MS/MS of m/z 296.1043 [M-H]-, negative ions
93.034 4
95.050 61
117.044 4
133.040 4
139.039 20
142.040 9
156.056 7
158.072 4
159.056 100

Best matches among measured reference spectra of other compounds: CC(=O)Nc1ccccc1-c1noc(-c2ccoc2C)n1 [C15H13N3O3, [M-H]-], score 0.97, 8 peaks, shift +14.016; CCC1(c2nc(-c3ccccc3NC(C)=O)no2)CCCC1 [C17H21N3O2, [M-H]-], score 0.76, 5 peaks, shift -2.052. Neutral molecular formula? C16H15N3O3. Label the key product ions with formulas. 156.056 C9H6N3-, 142.040 C8H4N3-, 95.050 C6H7O-. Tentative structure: CC(=O)Nc1ccccc1-c1noc(-c2cc(C)oc2C)n1. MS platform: Bruker timsTOF Pro 2. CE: 40 eV. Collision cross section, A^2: 173.8.
